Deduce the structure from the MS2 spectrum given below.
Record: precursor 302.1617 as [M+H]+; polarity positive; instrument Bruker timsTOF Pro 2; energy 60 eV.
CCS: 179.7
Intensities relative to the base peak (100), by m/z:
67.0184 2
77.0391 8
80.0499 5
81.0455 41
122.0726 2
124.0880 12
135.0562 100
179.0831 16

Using [M+H]+, the arithmetic 302.1617 - 1.0073 gives 301.1544 Da for M.
Of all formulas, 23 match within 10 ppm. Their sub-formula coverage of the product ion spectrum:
C15H19N5O2 +1.8 ppm, 100%
C12H20FN5O3 -2.0 ppm, 100%
C13H24N3O3P -3.7 ppm, 100%
C12H23N5O2S -9.4 ppm, 100%
Rather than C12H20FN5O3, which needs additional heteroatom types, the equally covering C15H19N5O2 is selected (+1.8 ppm, RDBE 9).
Main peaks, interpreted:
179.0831 C9H11N2O2+, loss of C6H9N3
135.0562 C7H7N2O+, loss of C8H13N3O
124.0880 C6H10N3+, loss of C9H10N2O2
81.0455 C4H5N2+, loss of C11H15N3O2
80.0499 C5H6N+, loss of C10H14N4O2
Suggested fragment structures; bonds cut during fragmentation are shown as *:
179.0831 *C(=O)c1n[nH]c2c1CC(C)OC2C
124.0880 *N1CCn2cncc2C1
Solution: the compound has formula C15H19N5O2 and SMILES CC1Cc2c(C(=O)N3CCn4cncc4C3)n[nH]c2C(C)O1.
